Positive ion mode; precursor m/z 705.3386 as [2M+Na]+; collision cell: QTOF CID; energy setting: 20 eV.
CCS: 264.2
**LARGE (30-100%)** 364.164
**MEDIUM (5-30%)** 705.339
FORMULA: C19H23N3O3
